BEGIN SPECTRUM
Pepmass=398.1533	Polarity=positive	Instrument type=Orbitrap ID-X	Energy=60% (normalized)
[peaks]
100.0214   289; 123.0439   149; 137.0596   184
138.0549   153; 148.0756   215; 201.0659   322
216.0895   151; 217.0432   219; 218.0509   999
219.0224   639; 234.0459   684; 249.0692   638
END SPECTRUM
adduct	[M+H]+
neutral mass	397.1460
precursor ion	C21H24N3O3S+
formula	C21H23N3O3S
smiles	COc1ccc(OC)c(Nc2nc(CC(=O)Nc3cccc(C)c3C)cs2)c1
